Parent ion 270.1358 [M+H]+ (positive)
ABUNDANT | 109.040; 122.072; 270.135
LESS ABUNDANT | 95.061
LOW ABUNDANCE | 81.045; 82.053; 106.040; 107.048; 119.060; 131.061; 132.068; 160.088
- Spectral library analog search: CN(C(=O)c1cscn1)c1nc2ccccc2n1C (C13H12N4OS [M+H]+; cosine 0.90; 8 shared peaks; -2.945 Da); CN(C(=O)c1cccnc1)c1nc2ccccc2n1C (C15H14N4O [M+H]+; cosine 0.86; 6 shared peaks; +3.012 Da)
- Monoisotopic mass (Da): 269.1277
- Chemical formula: C14H15N5O
- Which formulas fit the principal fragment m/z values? 122.072 C6H8N3+, 109.040 C5H5N2O+, 81.045 C4H5N2+
- Propose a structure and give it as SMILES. CN(C(=O)c1ccnn1C)c1nc2ccccc2n1C
- Common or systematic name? N,1-dimethyl-N-(1-methyl-1H-1,3-benzodiazol-2-yl)-1H-pyrazole-5-carboxamide
- MS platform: Bruker timsTOF Pro 2
- Energy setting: stepped 20/40/60 eV
- CCS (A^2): 160.7
